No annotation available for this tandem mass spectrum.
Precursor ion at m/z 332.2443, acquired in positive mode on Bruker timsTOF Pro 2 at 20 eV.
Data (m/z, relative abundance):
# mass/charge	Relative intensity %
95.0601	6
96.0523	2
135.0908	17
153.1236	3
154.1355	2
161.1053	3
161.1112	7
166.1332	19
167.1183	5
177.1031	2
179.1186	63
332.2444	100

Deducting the [M+H]+ adduct from the precursor gives 332.2443 - 1.0073 = 331.2370 Da.
A 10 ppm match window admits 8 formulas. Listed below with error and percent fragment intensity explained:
C18H29N5O -0.6 ppm, 93%
C15H30FN5O2 -4.0 ppm, 78%
C16H34N3O2P -5.6 ppm, 78%
Consensus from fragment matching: C18H29N5O (-0.6 ppm error, RDBE 7).
With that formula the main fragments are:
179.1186 C10H15N2O+, loss of C8H15N3
167.1183 C9H15N2O+, loss of C9H15N3
166.1332 C9H16N3+, loss of C9H14N2O
161.1053 C10H13N2+, loss of C8H17N3O
153.1236 C8H15N3+, loss of C10H15N2O
135.0908 C8H11N2+, loss of C10H19N3O
95.0601 C5H7N2+, loss of C13H23N3O
Which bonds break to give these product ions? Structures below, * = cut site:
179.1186 *CC1CCCOC1c1cnn(C)c1
167.1183 *C1CCCOC1c1cnn(C)c1
166.1332 *CNc1cnn(CC(C)C)c1C
153.1236 *Nc1cnn(CC(C)C)c1C
Matched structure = 5-methyl-N-{[(2R,3S)-2-(1-methyl-1H-pyrazol-4-yl)oxan-3-yl]methyl}-1-(2-methylpropyl)-1H-pyrazol-4-amine, C18H29N5O, Cc1c(NCC2CCCOC2c2cnn(C)c2)cnn1CC(C)C
